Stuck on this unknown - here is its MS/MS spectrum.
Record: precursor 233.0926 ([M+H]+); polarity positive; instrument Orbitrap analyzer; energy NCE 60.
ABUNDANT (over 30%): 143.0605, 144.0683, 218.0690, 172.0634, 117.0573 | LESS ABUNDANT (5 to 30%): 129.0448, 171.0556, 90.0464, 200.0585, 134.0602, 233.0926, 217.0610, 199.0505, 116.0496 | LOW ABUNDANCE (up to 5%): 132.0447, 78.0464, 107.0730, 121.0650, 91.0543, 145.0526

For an [M+H]+ ion, the uncharged species has mass 233.0926 - 1.0073 = 232.0853 Da.
Considering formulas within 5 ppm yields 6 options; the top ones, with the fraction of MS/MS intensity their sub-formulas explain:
C12H12N2O3 +2.3 ppm, 99%
C9H13FN2O4 -2.6 ppm, 5%
C10H14F2N2S +3.2 ppm, 31%
C10H17O4P -4.8 ppm, 5%
Evidence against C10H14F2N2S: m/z 172.0634 is matched only by C10H8N2O+ from C12H12N2O3.
Fragments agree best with C12H12N2O3, which has 8 rings plus double bonds and a +2.3 ppm error.
Given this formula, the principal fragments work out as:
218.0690 C11H10N2O3+, loss of a methyl radical (CH3)
172.0634 C10H8N2O+, loss of C2H5O2
171.0556 C10H7N2O+, loss of C2H6O2
144.0683 C9H8N2+, loss of C3H5O3
143.0605 C9H7N2+, loss of C3H6O3
Our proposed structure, COc1ccc(C)cc1-n1cnc(C(=O)O)c1, matches the formula C12H12N2O3.
